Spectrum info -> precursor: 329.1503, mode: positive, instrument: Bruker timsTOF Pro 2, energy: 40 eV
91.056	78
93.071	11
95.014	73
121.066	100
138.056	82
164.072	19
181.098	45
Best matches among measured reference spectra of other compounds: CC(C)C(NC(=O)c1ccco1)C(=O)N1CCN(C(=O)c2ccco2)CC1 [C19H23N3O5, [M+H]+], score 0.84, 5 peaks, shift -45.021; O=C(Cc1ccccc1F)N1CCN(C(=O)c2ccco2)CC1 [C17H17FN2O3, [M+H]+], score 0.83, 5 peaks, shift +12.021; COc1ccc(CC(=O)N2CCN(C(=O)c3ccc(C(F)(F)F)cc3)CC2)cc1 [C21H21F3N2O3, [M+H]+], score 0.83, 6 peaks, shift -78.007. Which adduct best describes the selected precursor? [M+H]+. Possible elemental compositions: C18H20N2O4 (+2.2 ppm), C10H25ClN6O2S (-5.5 ppm), C15H24N2O4S (-8.1 ppm), C11H25FN4O2S2 (+8.3 ppm); 50 CHNOPSFCl formulas within 10 ppm. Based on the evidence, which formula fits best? C18H20N2O4. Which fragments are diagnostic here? 91.056 = benzyl/tropylium. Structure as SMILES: COc1ccccc1CC(=O)N1CCN(C(=O)c2ccco2)CC1.
